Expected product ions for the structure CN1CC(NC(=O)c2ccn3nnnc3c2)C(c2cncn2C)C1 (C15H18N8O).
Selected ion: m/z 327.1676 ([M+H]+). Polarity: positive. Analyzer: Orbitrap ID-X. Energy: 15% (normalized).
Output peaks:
58.065  20 [C3H8N+], 83.060  26 [C4H7N2+], 109.076  96 [C6H9N2+], 121.076  79 [C7H9N2+], 123.091  78 [C7H11N2+], 133.076  27 [C8H9N2+], 162.102  41 [C9H12N3+], 164.118  236 [C9H14N3+], 181.145  175 [C9H17N4+], 207.124  46 [C10H15N4O+], 242.104  40, 256.119  129, 299.162  999, 327.167  164 [C15H19N8O+].
